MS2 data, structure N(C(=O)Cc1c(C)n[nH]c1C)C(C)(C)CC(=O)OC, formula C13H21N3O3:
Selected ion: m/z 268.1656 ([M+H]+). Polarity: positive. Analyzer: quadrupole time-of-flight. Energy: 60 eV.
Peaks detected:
68.0499 [15] = C4H6N+; 73.0655 [7] = C4H9O+; 82.0657 [2] = C5H8N+; 109.0763 [100] = C6H9N2+
